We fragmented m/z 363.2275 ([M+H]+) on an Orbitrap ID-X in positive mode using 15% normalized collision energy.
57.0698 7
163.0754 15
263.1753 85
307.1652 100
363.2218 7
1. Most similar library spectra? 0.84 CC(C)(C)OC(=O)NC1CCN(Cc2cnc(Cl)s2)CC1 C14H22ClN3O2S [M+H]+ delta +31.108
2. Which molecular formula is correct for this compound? C20H30N2O4
3. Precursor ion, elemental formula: C20H31N2O4+
4. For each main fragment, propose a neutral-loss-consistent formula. 307.1652 C16H23N2O4+; 263.1753 C15H23N2O2+; 163.0754 C10H11O2+
5. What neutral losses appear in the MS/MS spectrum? C4H8 (butene) to 307.1652, C5H8O2 (a Boc group, as isobutene + CO2) to 263.1753
6. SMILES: COC(=O)Cc1ccc(CN2CCN(C(=O)OC(C)(C)C)C(C)C2)cc1
